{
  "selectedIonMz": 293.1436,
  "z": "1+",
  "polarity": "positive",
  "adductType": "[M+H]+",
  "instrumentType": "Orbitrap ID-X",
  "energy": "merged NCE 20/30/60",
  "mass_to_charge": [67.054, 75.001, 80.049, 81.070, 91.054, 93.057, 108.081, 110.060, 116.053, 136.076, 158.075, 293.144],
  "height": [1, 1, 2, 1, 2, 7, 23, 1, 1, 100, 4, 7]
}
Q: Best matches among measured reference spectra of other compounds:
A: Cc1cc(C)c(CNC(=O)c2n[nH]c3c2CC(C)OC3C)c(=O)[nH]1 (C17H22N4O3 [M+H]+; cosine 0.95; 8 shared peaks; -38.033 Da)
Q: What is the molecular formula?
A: C14H20N4OS
Q: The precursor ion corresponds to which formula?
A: C14H21N4OS+
Q: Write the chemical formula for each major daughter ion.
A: 158.075 C6H12N3S+; 136.076 C8H10NO+; 108.081 C7H10N+; 93.057 C6H7N+
Q: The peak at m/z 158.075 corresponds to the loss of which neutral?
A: C8H9NO
Q: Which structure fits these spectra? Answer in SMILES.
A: Cc1cc(C)c(CNc2nc(C(C)(C)C)ns2)c(=O)[nH]1
